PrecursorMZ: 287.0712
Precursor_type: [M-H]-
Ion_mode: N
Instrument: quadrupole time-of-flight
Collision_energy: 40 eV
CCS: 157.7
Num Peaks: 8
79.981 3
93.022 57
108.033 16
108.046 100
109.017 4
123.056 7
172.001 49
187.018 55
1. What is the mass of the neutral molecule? 288.0780
2. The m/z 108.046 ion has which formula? C6H6NO-
3. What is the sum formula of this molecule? C11H16N2O5S
4. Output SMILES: COc1cncc(S(=O)(=O)NC(C(=O)O)C(C)C)c1
